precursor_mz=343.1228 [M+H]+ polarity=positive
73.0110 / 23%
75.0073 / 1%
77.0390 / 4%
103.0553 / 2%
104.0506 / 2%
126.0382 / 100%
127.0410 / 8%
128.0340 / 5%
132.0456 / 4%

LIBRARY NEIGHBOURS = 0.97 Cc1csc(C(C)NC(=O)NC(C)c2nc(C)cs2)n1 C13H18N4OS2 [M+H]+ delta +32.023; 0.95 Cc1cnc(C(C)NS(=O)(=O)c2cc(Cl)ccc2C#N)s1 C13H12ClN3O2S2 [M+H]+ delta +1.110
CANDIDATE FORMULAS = C17H24ClO3P (+1.1 ppm), C17H18N4O2S (+1.4 ppm), C11H20ClF5N2O2 (+6.4 ppm), C12H21F6O2P (-8.2 ppm), C10H23N4O5PS (+8.3 ppm); 78 CHNOPSFCl formulas within 10 ppm
FORMULA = C17H18N4O2S
FRAGMENTS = 132.0456 C8H6NO+; 126.0382 C6H8NS+; 77.0390 C6H5+
DIAGNOSTIC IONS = 77.0390 = phenyl
GROUPS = nitrile, urea, benzene ring, thiazole
SMILES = O(c1ccc(C#N)cc1)C1CN(C(=O)NC(C)c2nc(C)cs2)C1
NAME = 3-(4-cyanophenoxy)-N-[1-(4-methyl-1,3-thiazol-2-yl)ethyl]azetidine-1-carboxamide
INSTRUMENT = Bruker timsTOF Pro 2
COLLISION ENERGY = 60 eV
CCS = 191.4
